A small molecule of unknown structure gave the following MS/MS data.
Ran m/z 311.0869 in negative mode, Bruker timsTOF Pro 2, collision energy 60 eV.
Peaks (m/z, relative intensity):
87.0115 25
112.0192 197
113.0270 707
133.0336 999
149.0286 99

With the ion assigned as [M-H]-, the free molecule has mass 311.0869 + 1.0073 = 312.0942.
Formula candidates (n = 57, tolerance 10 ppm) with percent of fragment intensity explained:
C14H17FN2O3S -0.7 ppm, 100%
C12H11F3N6O -1.5 ppm, 100%
C15H10F2N6 +2.2 ppm, 100%
C17H16N2O2S +3.0 ppm, 100%
Explained-intensity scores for C14H17FN2O3S and C15H10F2N6 are indistinguishable; the molecular formula is C14H17FN2O3S (-0.7 ppm, RDBE 7).
Peak-by-peak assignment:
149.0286 C5H9O3S-, loss of C9H7FN2
133.0336 C5H9O2S-, loss of C9H7FN2O
112.0192 C8H2N-, loss of C6H14FNO3S
These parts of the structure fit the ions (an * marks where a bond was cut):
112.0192 *c1cccc2[nH]cc(*)c12
The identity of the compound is C1COCC(C)CN1S(=O)(=O)c1c[nH]c2cccc(F)c12, formula C14H17FN2O3S.
